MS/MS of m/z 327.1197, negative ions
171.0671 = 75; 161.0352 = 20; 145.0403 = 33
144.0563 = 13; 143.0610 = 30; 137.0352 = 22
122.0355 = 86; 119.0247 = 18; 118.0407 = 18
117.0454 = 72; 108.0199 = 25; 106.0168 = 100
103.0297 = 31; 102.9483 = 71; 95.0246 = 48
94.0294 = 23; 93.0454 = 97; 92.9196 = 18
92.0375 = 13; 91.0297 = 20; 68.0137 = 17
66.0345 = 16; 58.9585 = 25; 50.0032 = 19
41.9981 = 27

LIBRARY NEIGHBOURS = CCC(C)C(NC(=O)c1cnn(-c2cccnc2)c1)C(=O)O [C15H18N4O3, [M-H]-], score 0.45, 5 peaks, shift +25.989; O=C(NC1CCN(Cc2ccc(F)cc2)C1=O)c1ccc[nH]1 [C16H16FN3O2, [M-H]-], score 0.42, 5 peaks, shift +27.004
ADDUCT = [M-H]-
CANDIDATE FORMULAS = C17H25ClO2S (+1.8 ppm), C15H18F6O (+2.4 ppm), C15H16N6O3 (-4.3 ppm); 29 CHNOPSFCl formulas within 5 ppm
FORMULA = C15H16N6O3
FRAGMENTS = 145.0403 C8H5N2O-, 144.0563 C8H6N3-, 94.0294 C5H4NO-, 68.0137 C3H2NO-, 41.9981 CNO-
NAME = IOX4
SMILES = CC(C)(C)OC(=O)c1ccc(-n2[nH]cc(-n3ccnn3)c2=O)nc1
INSTRUMENT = Orbitrap ID-X
COLLISION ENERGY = 60% (normalized)
